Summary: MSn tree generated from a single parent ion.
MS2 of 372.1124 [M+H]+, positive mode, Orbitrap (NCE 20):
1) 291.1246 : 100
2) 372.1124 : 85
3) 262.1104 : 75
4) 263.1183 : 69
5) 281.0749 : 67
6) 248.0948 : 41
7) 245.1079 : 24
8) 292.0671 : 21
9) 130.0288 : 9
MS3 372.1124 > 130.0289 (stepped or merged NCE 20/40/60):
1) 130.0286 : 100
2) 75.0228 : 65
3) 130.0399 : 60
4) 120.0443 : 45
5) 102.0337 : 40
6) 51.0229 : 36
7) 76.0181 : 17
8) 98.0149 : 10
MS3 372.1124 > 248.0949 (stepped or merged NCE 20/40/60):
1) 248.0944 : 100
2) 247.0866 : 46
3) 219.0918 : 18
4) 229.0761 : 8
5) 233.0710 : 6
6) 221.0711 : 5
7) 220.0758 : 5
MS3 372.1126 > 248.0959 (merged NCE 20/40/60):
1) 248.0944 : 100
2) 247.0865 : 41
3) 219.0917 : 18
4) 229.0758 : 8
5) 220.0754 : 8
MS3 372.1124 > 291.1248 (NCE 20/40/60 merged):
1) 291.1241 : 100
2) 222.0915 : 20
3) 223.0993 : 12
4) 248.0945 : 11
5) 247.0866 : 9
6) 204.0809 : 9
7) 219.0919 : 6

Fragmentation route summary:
C17H18N5O3S+ -(H3NO2S)-> C17H15N4O+
Formula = C17H17N5O3S
Smiles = Cc1cc(S(N)(=O)=O)cc(NC(=O)c2cccc(-n3ccnn3)c2)c1C
